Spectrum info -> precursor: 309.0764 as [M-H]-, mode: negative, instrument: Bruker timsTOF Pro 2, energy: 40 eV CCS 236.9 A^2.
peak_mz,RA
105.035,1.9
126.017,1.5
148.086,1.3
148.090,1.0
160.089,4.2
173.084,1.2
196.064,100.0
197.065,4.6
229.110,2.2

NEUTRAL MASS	310.0833
FORMULA	C13H15ClN4O3
PRECURSOR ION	C13H14ClN4O3-
FRAGMENTS	160.089 C9H10N3-
RDBE	8
GROUPS	carboxylic acid; amide; pyrrolidine; pyrimidine; aryl chloride
SMILES	O=C(NC1(C(=O)O)CC1)c1nc(N2CCCC2)ncc1Cl
